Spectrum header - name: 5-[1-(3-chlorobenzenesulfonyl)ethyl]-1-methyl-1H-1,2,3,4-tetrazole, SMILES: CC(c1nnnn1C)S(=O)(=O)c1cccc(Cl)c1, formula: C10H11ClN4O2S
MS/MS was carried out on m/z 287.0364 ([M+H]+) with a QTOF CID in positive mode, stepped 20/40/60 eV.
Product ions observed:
# MAJOR (above 30% of base peak)
68.050	112.075	158.967	244.020	287.037
# MODERATE (5-30%)
69.058	111.067	130.972
